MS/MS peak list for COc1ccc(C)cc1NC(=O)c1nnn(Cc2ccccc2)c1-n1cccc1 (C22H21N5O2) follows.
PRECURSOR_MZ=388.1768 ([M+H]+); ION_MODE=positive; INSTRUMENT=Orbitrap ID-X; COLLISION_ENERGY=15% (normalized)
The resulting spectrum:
91.054 85 C7H7+
197.107 19
223.087 46
228.139 30
255.113 20
269.116 32
360.171 27
388.177 100 C22H22N5O2+
